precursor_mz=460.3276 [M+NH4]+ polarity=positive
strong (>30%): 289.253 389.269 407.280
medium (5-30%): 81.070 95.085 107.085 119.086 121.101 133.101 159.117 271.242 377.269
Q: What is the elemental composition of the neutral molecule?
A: C24H42O7
Q: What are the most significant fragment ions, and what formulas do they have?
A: 407.280 C24H39O5+, 389.269 C24H37O4+, 289.253 C20H33O+, 271.242 C20H31+, 119.086 C9H11+
Q: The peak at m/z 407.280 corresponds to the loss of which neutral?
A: H7NO2
Q: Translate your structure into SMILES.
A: CC(CCOC(=O)CCC(=O)O)CCC1(C)C(C)CCC2(C)C1CC(O)C(O)C2(C)O
Q: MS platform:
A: Orbitrap ID-X
Q: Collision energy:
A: NCE 15/20/60 merged
